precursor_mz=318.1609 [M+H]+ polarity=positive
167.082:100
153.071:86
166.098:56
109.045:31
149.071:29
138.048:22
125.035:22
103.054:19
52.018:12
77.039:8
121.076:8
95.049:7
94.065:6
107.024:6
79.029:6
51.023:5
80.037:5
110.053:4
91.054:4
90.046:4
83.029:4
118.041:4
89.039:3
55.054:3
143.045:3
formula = C17H20FN3O2
fragments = 166.098 C8H12N3O+; 153.071 C9H10FO+; 109.045 C7H6F+
rdbe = 9
smiles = C(C)(NC(=O)c1cn2c(n1)CCCC2)c1ccc(OC)c(F)c1
instrument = Orbitrap ID-X, MSn scans merged into one pseudo-MS2
collision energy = merged NCE 15/20/40/60
